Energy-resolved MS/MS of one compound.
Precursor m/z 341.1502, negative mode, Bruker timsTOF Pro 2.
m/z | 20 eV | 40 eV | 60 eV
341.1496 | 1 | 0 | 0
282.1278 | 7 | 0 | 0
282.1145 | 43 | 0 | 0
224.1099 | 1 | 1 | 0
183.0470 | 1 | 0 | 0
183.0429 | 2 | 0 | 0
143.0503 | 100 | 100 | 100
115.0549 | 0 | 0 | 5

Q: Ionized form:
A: [M-H]-
Q: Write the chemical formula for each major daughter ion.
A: 282.1145 C17H16NO3-, 143.0503 C10H7O-
Q: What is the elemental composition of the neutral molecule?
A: C19H22N2O4
Q: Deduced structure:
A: NC(=O)CC1(O)CCCN(C(=O)COc2ccc3ccccc3c2)C1
